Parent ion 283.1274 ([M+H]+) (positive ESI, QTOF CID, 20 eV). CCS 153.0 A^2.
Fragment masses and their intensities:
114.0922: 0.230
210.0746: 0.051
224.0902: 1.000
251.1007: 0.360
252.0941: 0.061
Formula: C11H17F3N2O3
Groups: amide, methoxy, pyrrolidine, trifluoromethyl
Smiles: CNC(=O)C1(COC)CCCN1C(=O)CC(F)(F)F
